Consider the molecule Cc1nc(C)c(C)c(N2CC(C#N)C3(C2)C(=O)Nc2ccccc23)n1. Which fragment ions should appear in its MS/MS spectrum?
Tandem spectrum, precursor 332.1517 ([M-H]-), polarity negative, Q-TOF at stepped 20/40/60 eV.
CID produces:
+++ 30-100%	183.057 332.152
++ 5-30%	136.089 156.045
+ 0-5%	141.047 155.062
Collision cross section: 275.5
